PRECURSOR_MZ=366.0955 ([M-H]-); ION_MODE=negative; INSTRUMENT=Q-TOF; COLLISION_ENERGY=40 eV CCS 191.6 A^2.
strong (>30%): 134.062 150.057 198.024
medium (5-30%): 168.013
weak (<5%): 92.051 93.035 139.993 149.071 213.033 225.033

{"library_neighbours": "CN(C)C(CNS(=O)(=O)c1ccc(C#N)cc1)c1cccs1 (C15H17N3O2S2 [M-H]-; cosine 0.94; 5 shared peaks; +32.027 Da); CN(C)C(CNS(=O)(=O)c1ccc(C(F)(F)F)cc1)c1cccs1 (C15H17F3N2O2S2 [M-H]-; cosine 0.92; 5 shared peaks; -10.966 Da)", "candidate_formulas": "C16H21N3O3S2 (+0.9 ppm), C15H18ClN5O4 (-5.3 ppm), C13H23ClN3O5P (-9.8 ppm); 114 CHNOPSFCl formulas within 10 ppm", "formula": "C16H21N3O3S2", "fragments": "198.024 C8H8NO3S-; 168.013 C7H6NO2S-; 134.062 C8H8NO-", "groups": "amide; tertiary amine; sulfonamide; benzene ring; thiophene", "smiles": "CNC(=O)c1ccc(S(=O)(=O)NCC(c2cccs2)N(C)C)cc1"}
